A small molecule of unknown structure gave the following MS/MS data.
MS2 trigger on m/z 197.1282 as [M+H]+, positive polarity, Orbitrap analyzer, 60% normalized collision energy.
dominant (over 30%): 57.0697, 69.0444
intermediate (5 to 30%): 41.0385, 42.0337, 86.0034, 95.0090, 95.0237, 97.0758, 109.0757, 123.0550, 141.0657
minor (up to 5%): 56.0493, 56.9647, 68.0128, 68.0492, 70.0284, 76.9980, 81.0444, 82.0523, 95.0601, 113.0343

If [M+H]+ is correct, the neutral compound is 197.1282 - 1.0073 = 196.1209 Da.
5 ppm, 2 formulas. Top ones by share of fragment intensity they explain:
C10H16N2O2 -1.3 ppm, 94%
C5H17ClN6 +3.1 ppm, 19%
m/z 109.0757 cannot arise from C5H17ClN6, but from C10H16N2O2 it is readily C6H9N2+.
Best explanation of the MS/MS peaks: C10H16N2O2 (-1.3 ppm, RDBE 4).
Can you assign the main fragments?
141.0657 C6H9N2O2+, loss of butene (C4H8)
123.0550 C6H7N2O+, loss of C4H10O
109.0757 C6H9N2+, loss of C4H8O2
97.0758 C5H9N2+, loss of C5H8O2
69.0444 C3H5N2+, loss of C7H12O2
57.0697 C4H9+, loss of C6H8N2O2; butyl cation
41.0385 C3H5+, loss of C7H12N2O2
ID: CCc1c(C(=O)O)cnn1C(C)(C)C  FORMULA: C10H16N2O2
